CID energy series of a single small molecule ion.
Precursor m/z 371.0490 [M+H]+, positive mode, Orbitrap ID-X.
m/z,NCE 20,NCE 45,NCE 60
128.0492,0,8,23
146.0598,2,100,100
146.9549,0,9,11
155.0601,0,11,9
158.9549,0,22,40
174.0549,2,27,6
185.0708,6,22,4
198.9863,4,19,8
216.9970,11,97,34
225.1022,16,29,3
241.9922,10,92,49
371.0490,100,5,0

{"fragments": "241.9922 C8H9BrN3O+, 225.1022 C14H13N2O+, 198.9863 C7H8BrN2+, 185.0708 C11H9N2O+, 158.9549 C4H4BrN2+, 155.0601 C10H7N2+, 146.9549 C3H4BrN2+, 128.0492 C9H6N+", "formula": "C17H15BrN4O", "smiles": "O=C(c1ccc2ccccc2n1)N1CC(Cn2cc(Br)cn2)C1"}
